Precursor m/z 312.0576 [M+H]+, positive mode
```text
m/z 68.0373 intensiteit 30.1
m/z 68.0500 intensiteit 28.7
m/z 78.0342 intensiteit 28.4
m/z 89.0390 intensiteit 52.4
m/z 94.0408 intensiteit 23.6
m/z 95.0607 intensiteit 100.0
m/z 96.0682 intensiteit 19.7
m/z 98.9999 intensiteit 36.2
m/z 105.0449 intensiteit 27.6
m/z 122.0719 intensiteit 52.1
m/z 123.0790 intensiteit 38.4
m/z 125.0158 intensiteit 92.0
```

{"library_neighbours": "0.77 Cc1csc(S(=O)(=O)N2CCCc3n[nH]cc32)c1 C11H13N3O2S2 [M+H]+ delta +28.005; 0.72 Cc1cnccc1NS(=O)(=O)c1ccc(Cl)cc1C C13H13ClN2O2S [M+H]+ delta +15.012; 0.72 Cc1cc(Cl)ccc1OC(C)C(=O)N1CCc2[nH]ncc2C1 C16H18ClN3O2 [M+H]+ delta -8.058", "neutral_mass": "311.0495", "formula": "C13H14ClN3O2S", "fragments": "125.0158 C7H6Cl+; 95.0607 C5H7N2+; 89.0390 C7H5+", "diagnostic_ions": "125.0158 = chlorobenzyl", "smiles": "Cc1cccc(S(=O)(=O)N2CCCc3n[nH]cc32)c1Cl", "instrument": "Bruker timsTOF Pro 2", "collision_energy": "60 eV", "ccs": "168.8"}
